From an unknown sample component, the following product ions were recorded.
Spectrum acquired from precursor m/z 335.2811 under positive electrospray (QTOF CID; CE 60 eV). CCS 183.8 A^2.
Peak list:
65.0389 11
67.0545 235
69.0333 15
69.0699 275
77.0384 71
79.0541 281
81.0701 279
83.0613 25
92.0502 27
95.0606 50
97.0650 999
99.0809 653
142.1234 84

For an [M+H]+ ion, the uncharged species has mass 335.2811 - 1.0073 = 334.2738 Da.
Formula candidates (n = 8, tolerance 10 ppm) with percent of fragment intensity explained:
C19H34N4O +1.7 ppm, 100%
C16H35FN4O2 -1.7 ppm, 35%
C17H39N2O2P -3.3 ppm, 34%
C12H31FN10 +6.3 ppm, 83%
Fragment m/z 142.1234 (C8H16NO+) is derivable from C19H34N4O only; C12H31FN10 lacks the atoms for it.
Best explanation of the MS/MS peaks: C19H34N4O (+1.7 ppm, RDBE 5).
Identify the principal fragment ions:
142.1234 C8H16NO+, loss of C11H19N3
99.0809 C6H11O+, loss of C13H24N4
97.0650 C6H9O+, loss of C13H26N4
81.0701 C6H9+, loss of C13H26N4O
79.0541 C6H7+, loss of C13H28N4O
69.0699 C5H9+, loss of C14H26N4O
67.0545 C5H7+, loss of C14H28N4O
Cleavage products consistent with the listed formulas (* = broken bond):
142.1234 *CN(C)CC1CCOCC1
99.0809 *CC1CCOCC1
97.0650 *CC1CCOCC1
Pretty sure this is CCN1CCCC(CN(C)CC2CCOCC2)C1c1cnn(C)c1 - formula checks out as C19H34N4O.
